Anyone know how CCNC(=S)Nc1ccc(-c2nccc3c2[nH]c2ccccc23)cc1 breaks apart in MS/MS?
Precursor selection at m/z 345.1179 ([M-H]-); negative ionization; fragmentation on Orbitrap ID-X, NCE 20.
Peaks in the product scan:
345.1171:4.6% <C20H17N4S->;311.1303:51.8%;300.0601:100.0% <C18H10N3S->;258.1035:19.0% <C17H12N3->
